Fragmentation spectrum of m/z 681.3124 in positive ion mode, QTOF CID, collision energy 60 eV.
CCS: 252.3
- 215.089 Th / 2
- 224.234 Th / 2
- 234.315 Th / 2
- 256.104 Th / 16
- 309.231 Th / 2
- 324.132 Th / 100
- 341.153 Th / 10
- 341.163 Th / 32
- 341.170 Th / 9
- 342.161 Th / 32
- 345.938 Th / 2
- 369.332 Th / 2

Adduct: [2M+H]+
Formula: C18H20N4O3
